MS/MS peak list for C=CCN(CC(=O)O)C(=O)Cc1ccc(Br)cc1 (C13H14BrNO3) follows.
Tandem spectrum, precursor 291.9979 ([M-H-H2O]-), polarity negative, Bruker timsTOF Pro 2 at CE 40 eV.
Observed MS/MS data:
big peaks (> 30 %): 78.918 194.944 249.950
mid-size peaks (5–30 %): 223.948 250.959 291.998
small peaks (≤ 5 %): 212.070 251.966
